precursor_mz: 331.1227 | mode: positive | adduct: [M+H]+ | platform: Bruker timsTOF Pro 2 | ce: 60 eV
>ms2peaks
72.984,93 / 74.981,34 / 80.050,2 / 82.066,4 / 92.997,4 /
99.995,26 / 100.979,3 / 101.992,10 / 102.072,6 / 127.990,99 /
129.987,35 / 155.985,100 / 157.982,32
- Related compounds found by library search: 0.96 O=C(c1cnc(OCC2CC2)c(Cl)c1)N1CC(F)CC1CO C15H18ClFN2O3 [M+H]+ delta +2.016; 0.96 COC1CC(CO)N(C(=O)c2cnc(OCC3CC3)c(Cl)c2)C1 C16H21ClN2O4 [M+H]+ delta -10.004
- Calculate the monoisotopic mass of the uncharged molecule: 330.1146
- Give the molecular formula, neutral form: C15H20ClFN2O3
- Precursor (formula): C15H21ClFN2O3+
- Proposed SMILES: CC(C)COc1ncc(C(=O)N2CC(F)CC2CO)cc1Cl
